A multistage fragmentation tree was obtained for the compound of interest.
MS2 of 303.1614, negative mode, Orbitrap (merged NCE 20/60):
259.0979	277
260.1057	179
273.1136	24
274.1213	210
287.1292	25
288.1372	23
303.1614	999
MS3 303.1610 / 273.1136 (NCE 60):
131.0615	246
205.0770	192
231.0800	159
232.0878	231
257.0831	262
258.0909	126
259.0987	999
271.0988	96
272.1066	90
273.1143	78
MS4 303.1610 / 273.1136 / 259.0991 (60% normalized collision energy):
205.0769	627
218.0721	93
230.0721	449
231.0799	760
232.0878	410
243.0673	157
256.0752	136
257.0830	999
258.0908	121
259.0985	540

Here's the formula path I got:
C19H19N4-, minus C2H6 gives C17H13N4-, minus CH2 gives C16H11N4-
Which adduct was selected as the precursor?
[M-H]-
Suggest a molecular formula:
C19H20N4
Resolved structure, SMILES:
CCCc1nc2c(C)cc(-c3nc4ccccc4n3C)cc2[nH]1
